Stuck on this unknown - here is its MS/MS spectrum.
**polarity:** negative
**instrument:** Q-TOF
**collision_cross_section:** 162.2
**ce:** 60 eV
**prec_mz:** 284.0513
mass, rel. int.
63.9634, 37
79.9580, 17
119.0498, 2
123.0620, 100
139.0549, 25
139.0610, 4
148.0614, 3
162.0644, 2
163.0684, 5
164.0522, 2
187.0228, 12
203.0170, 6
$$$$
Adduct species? [M-H]-. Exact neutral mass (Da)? 285.0583. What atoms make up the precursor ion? C11H11FN3O3S-. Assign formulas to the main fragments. 123.0620 C8H8F-; 79.9580 O3S-; 63.9634 O2S-. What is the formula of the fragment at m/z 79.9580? O3S-. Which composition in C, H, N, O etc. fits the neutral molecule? C11H12FN3O3S. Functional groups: sulfonamide, benzene ring, aryl fluoride. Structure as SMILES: Cc1cc(S(=O)(=O)Nc2nonc2C)cc(C)c1F.
